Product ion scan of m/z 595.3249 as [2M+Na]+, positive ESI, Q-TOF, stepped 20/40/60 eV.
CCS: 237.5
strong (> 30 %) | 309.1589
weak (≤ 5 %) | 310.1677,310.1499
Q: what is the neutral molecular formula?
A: C17H22N2O2
Q: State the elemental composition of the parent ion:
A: C34H44N4NaO4+
